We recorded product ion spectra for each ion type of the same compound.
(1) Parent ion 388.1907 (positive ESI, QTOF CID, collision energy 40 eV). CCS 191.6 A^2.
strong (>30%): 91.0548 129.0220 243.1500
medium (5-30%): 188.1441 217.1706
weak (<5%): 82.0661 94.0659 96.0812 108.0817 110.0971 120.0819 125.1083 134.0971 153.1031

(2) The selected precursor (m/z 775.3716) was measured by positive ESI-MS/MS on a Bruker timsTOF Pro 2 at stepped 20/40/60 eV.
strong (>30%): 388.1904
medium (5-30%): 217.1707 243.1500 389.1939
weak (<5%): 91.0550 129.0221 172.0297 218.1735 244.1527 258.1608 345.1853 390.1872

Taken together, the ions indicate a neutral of 387.1834 from 388.1907 as [M+H]+; 387.1822 from 775.3716 as [2M+H]+.
Formula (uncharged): C20H26ClN5O. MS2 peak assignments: from the [2M+H]+ precursor, 388.1904 C20H27ClN5O+; 243.1500 C15H19N2O+; 217.1707 C14H21N2+; 129.0221 C5H6ClN2+. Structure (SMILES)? Cn1cc(Cl)c(CNC(=O)N2CCC3(CCN(Cc4ccccc4)C3)C2)n1.
